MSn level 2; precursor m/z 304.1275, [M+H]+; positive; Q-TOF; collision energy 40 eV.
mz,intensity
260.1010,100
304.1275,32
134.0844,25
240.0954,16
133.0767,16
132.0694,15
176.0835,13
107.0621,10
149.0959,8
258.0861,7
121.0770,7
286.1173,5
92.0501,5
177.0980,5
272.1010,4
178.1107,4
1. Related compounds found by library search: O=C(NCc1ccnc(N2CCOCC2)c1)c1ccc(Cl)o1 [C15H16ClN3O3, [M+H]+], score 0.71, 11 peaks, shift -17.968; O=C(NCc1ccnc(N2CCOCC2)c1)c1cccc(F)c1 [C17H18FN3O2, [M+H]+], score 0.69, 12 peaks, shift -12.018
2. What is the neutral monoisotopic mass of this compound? 303.1195
3. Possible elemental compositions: C13H16F3N3O2 (+2.5 ppm), C11H21F3NO3P (-2.9 ppm), C10H23ClFN3O2S (+6.2 ppm); 32 CHNOPSFCl formulas within 10 ppm
4. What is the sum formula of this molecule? C13H16F3N3O2
5. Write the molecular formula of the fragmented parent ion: C13H17F3N3O2+
6. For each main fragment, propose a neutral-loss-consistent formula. 286.1173 C13H15F3N3O+; 272.1010 C12H13F3N3O+; 260.1010 C11H13F3N3O+; 258.0861 C11H11F3N3O+; 134.0844 C8H10N2+
7. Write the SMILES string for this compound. O=C(CC(F)(F)F)NCc1ccnc(N2CCOCC2)c1
